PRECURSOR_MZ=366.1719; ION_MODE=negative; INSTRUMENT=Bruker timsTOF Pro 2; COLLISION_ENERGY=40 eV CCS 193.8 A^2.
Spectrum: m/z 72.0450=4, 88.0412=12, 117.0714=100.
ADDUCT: [M-H]-
NEUTRAL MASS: 367.1784
PRECURSOR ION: C22H24NO4-
FRAGMENTS: 117.0714 C9H9-, 88.0412 C3H6NO2-, 72.0450 C3H6NO-
FORMULA: C22H25NO4
RDBE: 11
GROUPS: carboxylic acid; amide; benzene ring; pyrrolidine
SMILES: Cc1ccccc1COC(C)C(=O)N1CC(C(=O)O)C(c2ccccc2)C1
NAME: (3S,4R)-1-{2-[(2-methylphenyl)methoxy]propanoyl}-4-phenylpyrrolidine-3-carboxylic acid
